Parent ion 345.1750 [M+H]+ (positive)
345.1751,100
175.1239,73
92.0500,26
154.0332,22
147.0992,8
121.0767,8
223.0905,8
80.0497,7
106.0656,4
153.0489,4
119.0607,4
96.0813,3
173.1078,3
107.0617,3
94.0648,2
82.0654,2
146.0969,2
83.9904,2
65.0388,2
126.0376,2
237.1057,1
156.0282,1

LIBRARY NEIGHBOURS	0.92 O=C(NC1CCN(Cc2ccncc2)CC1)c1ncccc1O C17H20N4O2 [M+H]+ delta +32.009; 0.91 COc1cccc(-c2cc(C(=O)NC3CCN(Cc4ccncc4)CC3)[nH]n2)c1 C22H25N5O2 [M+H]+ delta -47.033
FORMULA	C18H24N4OS
GROUPS	amide; tertiary amine; pyridine; piperidine; thiazole
SMILES	CC(C)c1nc(C(=O)NC2CCN(Cc3ccncc3)CC2)cs1
NAME	2-(propan-2-yl)-N-{1-[(pyridin-4-yl)methyl]piperidin-4-yl}-1,3-thiazole-4-carboxamide
INSTRUMENT	Bruker timsTOF Pro 2
COLLISION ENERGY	stepped 20/40/60 eV
CCS	188.8
